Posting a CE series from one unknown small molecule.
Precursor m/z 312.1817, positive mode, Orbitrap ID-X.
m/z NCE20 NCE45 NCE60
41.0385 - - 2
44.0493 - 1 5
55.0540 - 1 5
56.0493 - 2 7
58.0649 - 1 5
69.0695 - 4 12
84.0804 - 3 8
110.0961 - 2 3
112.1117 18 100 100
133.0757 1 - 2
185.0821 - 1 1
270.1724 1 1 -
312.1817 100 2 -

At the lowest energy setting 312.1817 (C17H22N5O+) is the base peak; at the highest, 112.1117 (C7H14N+) is.
{"adduct": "[M+H]+", "formula": "C17H21N5O", "smiles": "Cc1nc(-c2nn(CCN3CCCCC3)c3ccccc23)no1", "name": "3-(5-METHYL-1,2,4-OXADIAZOL-3-YL)-1-[2-(PIPERIDIN-1-YL)ETHYL]-1H-INDAZOLE"}
